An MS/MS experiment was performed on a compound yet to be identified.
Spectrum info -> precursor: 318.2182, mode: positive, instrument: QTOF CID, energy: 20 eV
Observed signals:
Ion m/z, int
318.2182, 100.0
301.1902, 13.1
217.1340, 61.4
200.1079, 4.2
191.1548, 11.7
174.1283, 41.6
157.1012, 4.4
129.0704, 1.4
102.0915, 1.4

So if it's [M+H]+, the molecule itself is 318.2182 - 1.0073 = 317.2109 Da.
With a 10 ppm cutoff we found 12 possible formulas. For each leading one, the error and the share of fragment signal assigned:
C18H27N3O2 +1.9 ppm, 100%
C8H25F2N9O2 +3.1 ppm, 70%
C13H28ClN7 +4.6 ppm, 57%
C11H24FN9O +6.7 ppm, 99%
Formula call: C18H27N3O2 | +1.9 ppm | RDBE 7
Which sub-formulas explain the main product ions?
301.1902 C18H25N2O2+, loss of ammonia (H3N)
217.1340 C13H17N2O+, loss of C5H11NO
191.1548 C12H19N2+, loss of C6H9NO2
174.1283 C12H16N+, loss of C6H12N2O2
157.1012 C12H13+, loss of C6H15N3O2
Fragment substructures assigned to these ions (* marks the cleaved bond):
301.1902 *CC1(c2ccccc2)CCN(C(=O)NCC2CCCO2)CC1
217.1340 *C(=O)N1CCC(CN)(c2ccccc2)CC1
191.1548 *N1CCC(CN)(c2ccccc2)CC1
Note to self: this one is NCC1(c2ccccc2)CCN(C(=O)NCC2CCCO2)CC1, C18H27N3O2.
